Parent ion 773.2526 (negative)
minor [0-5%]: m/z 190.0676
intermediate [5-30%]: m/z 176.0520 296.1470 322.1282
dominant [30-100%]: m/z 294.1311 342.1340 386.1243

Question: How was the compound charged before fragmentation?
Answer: [2M-H]-
Question: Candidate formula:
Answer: C21H22FNO3S
Question: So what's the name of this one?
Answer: 1-{4-fluoro-3-[(methylsulfanyl)methyl]benzoyl}-4-phenylpiperidine-4-carboxylic acid
Question: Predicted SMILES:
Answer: CSCc1cc(C(=O)N2CCC(C(=O)O)(c3ccccc3)CC2)ccc1F
Question: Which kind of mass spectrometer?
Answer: Bruker timsTOF Pro 2
Question: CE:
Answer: 20/40/60 eV combined
Question: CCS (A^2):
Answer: 279.0
